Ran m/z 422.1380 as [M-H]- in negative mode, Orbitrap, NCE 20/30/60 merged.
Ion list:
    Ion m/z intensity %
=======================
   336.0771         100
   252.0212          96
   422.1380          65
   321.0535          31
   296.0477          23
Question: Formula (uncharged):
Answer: C22H22ClN5O2
Question: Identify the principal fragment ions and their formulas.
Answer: 321.0535 C17H10ClN4O-; 296.0477 C17H11ClNO2-
Question: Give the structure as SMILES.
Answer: CCNC(=O)CC1N=C(c2ccc(Cl)cc2)c2cc(OC)ccc2-n2c(C)nnc21
